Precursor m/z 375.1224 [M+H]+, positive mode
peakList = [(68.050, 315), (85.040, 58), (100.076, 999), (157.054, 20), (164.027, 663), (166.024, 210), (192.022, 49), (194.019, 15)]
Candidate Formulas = C18H19ClN4O3 (+1.5 ppm), C24H16F2O2 (+8.8 ppm), C14H21F3O8 (-10.0 ppm); 132 CHNOPSFCl formulas within 10 ppm
Formula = C18H19ClN4O3
Fragments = 192.022 C10H7ClNO+, 164.027 C9H7ClN+, 100.076 C5H10NO+, 85.040 C3H5N2O+, 68.050 C4H6N+
Rdbe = 11
Name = 2-(5-chloro-1H-indol-3-yl)-1-[(2R,4R)-4-methoxy-2-(5-methyl-1,3,4-oxadiazol-2-yl)pyrrolidin-1-yl]ethan-1-one
Smiles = COC1CC(c2nnc(C)o2)N(C(=O)Cc2c[nH]c3ccc(Cl)cc23)C1
Instrument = Bruker timsTOF Pro 2
Collision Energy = 40 eV
Ccs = 176.4
